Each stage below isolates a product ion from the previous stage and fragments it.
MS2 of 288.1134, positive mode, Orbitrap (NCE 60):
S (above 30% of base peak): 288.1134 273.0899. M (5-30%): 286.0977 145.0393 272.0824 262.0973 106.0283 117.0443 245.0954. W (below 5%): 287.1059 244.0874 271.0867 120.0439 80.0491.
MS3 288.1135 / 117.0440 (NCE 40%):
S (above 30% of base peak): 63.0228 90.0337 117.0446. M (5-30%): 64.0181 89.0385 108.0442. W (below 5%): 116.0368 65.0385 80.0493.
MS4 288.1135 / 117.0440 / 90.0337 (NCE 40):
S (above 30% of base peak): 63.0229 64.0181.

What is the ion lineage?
C18H14N3O+, minus C11H9NO gives C7H5N2+, minus CHN gives C6H4N+
Q: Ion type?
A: [M+H]+
Q: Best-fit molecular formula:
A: C18H13N3O
Q: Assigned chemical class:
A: Indoles and derivatives
Q: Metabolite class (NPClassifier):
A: Alkaloids / Tryptophan alkaloids
Q: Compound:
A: Parvine
Q: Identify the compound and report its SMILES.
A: O=c1c2cnccc2cc2n1CCc1c-2[nH]c2ccccc12
Q: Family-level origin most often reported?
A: Rubiaceae
